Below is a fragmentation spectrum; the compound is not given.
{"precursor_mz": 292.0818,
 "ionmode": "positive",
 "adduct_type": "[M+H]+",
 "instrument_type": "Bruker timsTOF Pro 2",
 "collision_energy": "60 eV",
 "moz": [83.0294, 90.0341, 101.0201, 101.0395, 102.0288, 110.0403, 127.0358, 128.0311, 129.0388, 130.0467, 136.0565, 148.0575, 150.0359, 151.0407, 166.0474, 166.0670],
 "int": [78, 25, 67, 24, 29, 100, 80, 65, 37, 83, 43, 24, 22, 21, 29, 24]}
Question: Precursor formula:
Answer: C12H16F2NO3S+
Question: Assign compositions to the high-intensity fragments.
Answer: 166.0474 C9H6F2N+; 130.0467 C6H6F2N+; 128.0311 C6H4F2N+; 110.0403 C6H5FN+; 90.0341 C6H4N+
Question: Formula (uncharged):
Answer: C12H15F2NO3S
Question: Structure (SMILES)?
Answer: CC(C)S(=O)(=O)C(C)C(=O)Nc1cc(F)ccc1F
